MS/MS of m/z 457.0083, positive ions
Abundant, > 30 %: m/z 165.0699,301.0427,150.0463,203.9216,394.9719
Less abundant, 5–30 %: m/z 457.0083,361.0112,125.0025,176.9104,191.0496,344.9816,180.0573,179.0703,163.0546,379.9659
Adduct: [M+H]+
Formula: C17H15BrClFN4O3
Fragments: 394.9719 C15H10BrClFN4O+, 203.9216 C6H4BrClN+
Class: Organoheterocyclic compounds / Benzimidazoles
Smiles: N(c1ccc(Br)cc1Cl)c1c(C(=O)NOCCO)cc2c(ncn2C)c1F
Name: Selumetinib
Instrument: Orbitrap ID-X
Collision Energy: NCE 20/30/60 merged
